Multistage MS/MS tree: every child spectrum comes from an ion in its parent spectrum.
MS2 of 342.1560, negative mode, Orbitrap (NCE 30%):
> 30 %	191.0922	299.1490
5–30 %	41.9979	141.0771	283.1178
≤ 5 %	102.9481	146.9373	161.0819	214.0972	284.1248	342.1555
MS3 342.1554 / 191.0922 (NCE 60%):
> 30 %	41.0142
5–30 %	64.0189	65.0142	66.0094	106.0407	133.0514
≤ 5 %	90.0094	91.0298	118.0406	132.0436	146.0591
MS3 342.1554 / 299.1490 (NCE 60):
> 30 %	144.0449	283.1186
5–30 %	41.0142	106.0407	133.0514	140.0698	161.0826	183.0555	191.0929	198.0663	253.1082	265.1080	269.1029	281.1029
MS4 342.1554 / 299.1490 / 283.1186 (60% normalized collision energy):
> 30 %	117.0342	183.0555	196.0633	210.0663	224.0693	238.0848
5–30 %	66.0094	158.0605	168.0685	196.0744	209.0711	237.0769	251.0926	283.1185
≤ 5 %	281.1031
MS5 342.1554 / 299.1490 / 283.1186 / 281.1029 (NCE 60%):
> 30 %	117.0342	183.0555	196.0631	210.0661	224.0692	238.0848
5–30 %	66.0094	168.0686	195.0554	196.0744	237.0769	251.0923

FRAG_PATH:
C17H20N5O3-, minus CHNO gives C16H19N4O2-, minus CH4 gives C15H15N4O2-, minus H2 gives C15H13N4O2-
1. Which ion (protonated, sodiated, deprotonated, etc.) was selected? [M-H]-
2. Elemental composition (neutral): C17H21N5O3
3. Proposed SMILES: CC1=C(C(N)=O)C(c2ccc(OC)cc2)n2nc(CCCO)nc2N1
